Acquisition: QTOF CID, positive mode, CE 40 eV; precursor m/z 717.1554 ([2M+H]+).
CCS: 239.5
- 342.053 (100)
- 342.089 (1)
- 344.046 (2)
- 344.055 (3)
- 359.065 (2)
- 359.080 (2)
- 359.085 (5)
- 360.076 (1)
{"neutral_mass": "358.0736", "formula": "C16H14N4O4S"}
